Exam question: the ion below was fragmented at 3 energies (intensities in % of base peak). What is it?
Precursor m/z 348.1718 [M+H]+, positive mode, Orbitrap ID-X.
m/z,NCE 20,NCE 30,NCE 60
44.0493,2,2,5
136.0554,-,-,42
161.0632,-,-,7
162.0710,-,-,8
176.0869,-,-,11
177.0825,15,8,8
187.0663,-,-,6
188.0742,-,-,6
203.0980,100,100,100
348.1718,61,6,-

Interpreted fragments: 203.0980 C12H12FN2+; 177.0825 C10H10FN2+. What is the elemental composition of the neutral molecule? C18H22FN3O3. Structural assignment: Cc1c(C(C)NC(=O)C2(O)CCOCC2)cnn1-c1ccc(F)cc1.
